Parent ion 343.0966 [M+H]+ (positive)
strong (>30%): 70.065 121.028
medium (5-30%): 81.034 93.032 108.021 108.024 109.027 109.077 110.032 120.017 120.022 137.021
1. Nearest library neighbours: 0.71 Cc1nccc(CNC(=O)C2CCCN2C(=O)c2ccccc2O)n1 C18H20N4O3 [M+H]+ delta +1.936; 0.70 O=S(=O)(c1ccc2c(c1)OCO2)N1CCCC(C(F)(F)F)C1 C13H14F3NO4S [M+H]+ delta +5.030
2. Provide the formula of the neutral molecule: C14H18N2O6S
3. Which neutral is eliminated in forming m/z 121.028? C7H14N2O4S
4. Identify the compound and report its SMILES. COC(=O)c1cc(S(=O)(=O)N2CCCC2)ccc1OCC(N)=O
5. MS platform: Bruker timsTOF Pro 2
6. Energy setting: 60 eV
7. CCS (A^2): 181.5
